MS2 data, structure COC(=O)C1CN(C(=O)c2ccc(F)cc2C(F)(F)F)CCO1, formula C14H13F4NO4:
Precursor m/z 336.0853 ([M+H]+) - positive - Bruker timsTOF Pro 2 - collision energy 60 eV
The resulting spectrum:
- FAINT [up to 5%]: 113.020	143.010 [C7H2F3+]
- MODERATE [5 to 30%]: 191.012 [C8H3F4O+]
- INTENSE [over 30%]: 163.017 [C7H3F4+]
Collision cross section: 161.2
